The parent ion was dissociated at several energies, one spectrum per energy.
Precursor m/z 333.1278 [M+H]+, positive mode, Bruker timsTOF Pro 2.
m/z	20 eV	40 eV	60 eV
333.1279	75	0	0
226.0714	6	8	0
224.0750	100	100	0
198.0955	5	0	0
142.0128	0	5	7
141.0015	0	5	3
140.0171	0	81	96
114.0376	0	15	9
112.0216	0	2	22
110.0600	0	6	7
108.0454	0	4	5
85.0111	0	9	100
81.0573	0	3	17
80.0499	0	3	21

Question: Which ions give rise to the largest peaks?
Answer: 224.0750 C11H14NO2S+, 140.0171 C6H6NOS+, 114.0376 C5H8NS+, 112.0216 C5H6NS+, 81.0573 C5H7N+, 80.0499 C5H6N+
Question: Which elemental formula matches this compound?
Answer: C17H20N2O3S
Question: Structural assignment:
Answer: Cc1cc(NC(=O)C(C)(C)C)sc1C(=O)Nc1ccccc1O
